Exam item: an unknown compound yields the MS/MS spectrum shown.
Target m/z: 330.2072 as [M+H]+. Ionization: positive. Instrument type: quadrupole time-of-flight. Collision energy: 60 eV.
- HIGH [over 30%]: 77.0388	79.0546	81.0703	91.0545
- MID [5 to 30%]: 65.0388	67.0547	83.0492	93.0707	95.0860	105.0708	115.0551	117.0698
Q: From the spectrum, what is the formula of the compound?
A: C20H27NO3
Q: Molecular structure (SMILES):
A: C1N(C(=O)C2(CC=C)CCOCC2)CCOC1(C)c1ccccc1
